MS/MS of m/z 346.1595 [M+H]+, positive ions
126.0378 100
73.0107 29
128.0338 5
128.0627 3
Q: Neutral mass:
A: 345.1511
Q: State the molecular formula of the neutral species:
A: C18H23N3O2S
Q: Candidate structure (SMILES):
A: Cc1cnc(C(C)NC(=O)NCC2CCOC2c2ccccc2)s1
Q: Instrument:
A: Bruker timsTOF Pro 2
Q: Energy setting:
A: 60 eV
Q: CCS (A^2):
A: 180.3
